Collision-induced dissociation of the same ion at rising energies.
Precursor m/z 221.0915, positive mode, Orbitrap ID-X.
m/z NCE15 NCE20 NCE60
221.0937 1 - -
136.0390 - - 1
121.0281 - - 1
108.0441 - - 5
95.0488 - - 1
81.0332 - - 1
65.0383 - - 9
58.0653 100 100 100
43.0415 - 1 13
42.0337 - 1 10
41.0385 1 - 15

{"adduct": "[M+H]+", "fragments": "58.0653 C3H8N+; 43.0415 C2H5N+; 42.0337 C2H4N+; 41.0385 C3H5+", "formula": "C11H12N2O3", "smiles": "C1CC1NC(=O)Nc1ccc(C(=O)O)cc1"}
